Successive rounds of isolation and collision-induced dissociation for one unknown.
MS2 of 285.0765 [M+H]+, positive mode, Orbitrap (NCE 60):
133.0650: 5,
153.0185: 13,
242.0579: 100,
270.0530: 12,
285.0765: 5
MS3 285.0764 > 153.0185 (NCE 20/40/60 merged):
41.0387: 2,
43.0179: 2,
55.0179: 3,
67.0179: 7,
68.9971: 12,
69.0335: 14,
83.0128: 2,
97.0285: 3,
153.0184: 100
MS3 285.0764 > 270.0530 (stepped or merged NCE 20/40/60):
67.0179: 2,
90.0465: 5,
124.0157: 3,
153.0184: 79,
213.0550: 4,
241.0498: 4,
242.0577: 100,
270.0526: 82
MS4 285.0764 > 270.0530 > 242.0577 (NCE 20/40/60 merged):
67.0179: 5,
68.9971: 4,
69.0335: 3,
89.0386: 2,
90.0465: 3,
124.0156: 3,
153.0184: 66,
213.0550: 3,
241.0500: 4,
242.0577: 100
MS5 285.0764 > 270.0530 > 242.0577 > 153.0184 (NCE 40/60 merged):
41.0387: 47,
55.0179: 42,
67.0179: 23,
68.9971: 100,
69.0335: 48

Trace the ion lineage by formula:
C16H13O5+ -(CH3)-> C15H10O5+ -(CO)-> C14H10O4+
formula	C16H12O5
class	Flavonoids / O-methylated flavonoids
smiles	COc1ccc(-c2cc(=O)c3c(O)cc(O)cc3o2)cc1
name	acacetin
reported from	Ginkgo biloba, Carthamus tinctorius, Volkameria inermis, Salvia yosgadensis and 105 more
